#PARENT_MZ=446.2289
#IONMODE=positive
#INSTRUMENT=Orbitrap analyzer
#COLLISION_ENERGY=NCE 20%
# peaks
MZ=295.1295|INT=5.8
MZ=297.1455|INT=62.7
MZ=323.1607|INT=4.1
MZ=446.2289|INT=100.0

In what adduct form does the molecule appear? [M+H]+
Top-ranked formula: C24H27N7O2
Main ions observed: 323.1607 C17H19N6O+, 297.1455 C15H17N6O+, 295.1295 C15H15N6O+
Elucidated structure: c1ccc(OC)cc1Nc1nc(N2CCN(c3ccccc3OC)CC2)nc2c1cnn2C
